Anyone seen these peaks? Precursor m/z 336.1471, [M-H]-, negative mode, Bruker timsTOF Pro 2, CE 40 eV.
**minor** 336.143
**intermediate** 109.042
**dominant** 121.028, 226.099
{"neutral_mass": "337.1539", "candidate_formulas": "C12H25Cl2N7 (-1.4 ppm), C18H19N5O2 (+1.5 ppm), C18H27NOS2 (+2.9 ppm), C14H27NO6S (-4.5 ppm); 38 CHNOPSFCl formulas within 10 ppm", "formula": "C18H19N5O2", "precursor_ion": "C18H18N5O2-", "fragments": "226.099 C13H12N3O-, 109.042 C5H5N2O-", "rdbe": "12", "smiles": "Cc1ccccc1CCc1cc(NC(=O)c2ccc(=O)n(C)n2)[nH]n1"}
